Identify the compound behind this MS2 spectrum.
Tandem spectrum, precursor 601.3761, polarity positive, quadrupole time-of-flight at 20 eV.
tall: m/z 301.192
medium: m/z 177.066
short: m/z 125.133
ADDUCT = [2M+H]+
NEUTRAL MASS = 300.1838
PRECURSOR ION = C36H49N4O4+
FRAGMENTS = 301.192 C18H25N2O2+; 177.066 C9H9N2O2+
FORMULA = C18H24N2O2
RDBE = 8
GROUPS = amide; benzene ring
SMILES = N(C)C(=O)c1cccc(NC(=O)C2C(C=C(C)C)C2(C)C)c1
